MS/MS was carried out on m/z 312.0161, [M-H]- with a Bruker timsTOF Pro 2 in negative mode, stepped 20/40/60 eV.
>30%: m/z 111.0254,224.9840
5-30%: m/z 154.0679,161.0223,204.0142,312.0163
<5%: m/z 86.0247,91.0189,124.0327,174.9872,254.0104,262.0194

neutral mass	313.0232
precursor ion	C10H9F3NO5S-
fragments	224.9840 C7H4F3O3S-; 161.0223 C7H4F3O-; 111.0254 C6H4FO-
formula	C10H10F3NO5S
rdbe	5
groups	carboxylic acid; sulfonamide; benzene ring; aryl fluoride
name	2-[N-methyl-2-(difluoromethoxy)-5-fluorobenzenesulfonamido]acetic acid
smiles	CN(CC(=O)O)S(=O)(=O)c1cc(F)ccc1OC(F)F
